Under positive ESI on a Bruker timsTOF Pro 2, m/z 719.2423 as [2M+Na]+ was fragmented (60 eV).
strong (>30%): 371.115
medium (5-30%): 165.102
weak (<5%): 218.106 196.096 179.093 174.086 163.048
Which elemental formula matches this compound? C16H20N4O3S. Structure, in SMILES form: O=C(O)CCC1CCCN(C(=O)c2cn(Cc3cccs3)nn2)C1.
